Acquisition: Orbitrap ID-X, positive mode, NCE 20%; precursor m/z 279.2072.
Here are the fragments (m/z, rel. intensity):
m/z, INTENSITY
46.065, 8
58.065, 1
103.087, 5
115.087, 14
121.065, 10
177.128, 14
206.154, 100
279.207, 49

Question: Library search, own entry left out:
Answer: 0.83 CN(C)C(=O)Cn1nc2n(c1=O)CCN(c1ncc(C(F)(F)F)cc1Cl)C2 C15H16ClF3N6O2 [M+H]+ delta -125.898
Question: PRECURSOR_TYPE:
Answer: [M+H]+
Question: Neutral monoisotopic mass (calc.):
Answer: 278.1994
Question: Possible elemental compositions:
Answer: C16H26N2O2 (+1.8 ppm), C13H27FN2O3 (-2.3 ppm), C15H31ClO2 (-4.8 ppm); 6 CHNOPSFCl formulas within 5 ppm
Question: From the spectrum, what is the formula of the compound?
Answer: C16H26N2O2
Question: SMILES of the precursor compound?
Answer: CCCCOc1cccc(CCNCC(=O)N(C)C)c1
Question: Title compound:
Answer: Evenamide
